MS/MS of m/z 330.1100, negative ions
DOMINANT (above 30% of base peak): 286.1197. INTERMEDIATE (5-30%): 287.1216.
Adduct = [M-H]-
Neutral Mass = 331.1168
Formula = C16H17N3O5
Smiles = O=C(O)c1ccn(-c2cccc(CNC(=O)C3COCCO3)c2)n1
Instrument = Bruker timsTOF Pro 2
Collision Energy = 20 eV
Ccs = 198.4
